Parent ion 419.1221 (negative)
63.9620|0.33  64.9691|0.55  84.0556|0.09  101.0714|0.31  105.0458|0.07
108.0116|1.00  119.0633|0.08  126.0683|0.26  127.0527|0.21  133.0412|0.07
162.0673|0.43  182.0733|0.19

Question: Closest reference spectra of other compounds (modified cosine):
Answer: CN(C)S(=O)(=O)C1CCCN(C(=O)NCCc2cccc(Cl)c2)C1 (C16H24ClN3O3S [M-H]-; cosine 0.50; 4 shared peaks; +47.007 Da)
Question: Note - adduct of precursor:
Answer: [M+HCOO]-
Question: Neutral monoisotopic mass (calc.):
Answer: 374.1236
Question: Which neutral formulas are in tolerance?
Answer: C17H21ClF6 (+0.8 ppm), C12H21F3N4O4S (+0.9 ppm), C11H20F2N4O8 (-2.7 ppm); 114 CHNOPSFCl formulas within 10 ppm
Question: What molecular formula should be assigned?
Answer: C12H21F3N4O4S
Question: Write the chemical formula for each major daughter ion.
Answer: 108.0116 C2H6NO2S-; 64.9691 HO2S-; 63.9620 O2S-
Question: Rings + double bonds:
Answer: 3
Question: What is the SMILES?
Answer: CC(=O)NCCNC(=O)N1CC(C(F)(F)F)C(S(=O)(=O)N(C)C)C1
Question: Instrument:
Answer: Bruker timsTOF Pro 2
Question: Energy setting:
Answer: 60 eV
Question: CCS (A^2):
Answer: 183.5
